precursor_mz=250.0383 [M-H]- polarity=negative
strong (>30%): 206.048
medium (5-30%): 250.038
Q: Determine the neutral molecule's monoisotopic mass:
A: 251.0462
Q: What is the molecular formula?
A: C11H10ClN3O2
Q: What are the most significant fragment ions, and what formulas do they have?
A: 206.048 C10H9ClN3-
Q: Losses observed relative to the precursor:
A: CO2 (carbon dioxide) to 206.048
Q: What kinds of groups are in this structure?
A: carboxylic acid; pyridine; pyrazole; aryl chloride
Q: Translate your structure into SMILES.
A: Cc1cc(C)n(-c2ccc(Cl)c(C(=O)O)n2)n1
Q: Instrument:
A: Orbitrap ID-X
Q: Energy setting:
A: 15% (normalized)
